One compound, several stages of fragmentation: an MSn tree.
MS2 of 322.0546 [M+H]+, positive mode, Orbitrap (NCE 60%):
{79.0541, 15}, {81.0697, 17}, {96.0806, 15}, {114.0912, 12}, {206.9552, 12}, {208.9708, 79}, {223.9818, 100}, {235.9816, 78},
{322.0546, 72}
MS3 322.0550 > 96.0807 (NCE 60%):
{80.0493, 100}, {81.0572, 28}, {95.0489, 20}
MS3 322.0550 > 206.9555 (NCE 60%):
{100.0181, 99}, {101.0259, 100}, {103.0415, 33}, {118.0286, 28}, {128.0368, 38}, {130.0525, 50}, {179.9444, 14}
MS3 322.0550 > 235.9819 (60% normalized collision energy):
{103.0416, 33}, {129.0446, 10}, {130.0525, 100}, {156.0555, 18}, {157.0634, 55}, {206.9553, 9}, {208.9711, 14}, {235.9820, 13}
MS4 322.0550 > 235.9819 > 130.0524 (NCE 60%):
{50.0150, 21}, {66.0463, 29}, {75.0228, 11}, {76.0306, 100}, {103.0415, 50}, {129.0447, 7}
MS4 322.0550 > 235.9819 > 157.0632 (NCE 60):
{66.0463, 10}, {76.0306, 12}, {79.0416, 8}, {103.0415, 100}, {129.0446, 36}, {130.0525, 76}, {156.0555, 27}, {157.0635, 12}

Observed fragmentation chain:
C14H17BrN3O+ -(C8H7BrN2O)-> C6H10N+
C14H17BrN3O+ -(C6H13NO)-> C8H4BrN2+
C14H17BrN3O+ -(C5H10O)-> C9H7BrN3+ -(CHBrN)-> C8H6N2+
C14H17BrN3O+ -(C5H10O)-> C9H7BrN3+ -(Br)-> C9H7N3+
{"formula": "C14H16BrN3O", "smiles": "OCC1CCCN(c2ncnc3ccc(Br)cc23)C1"}
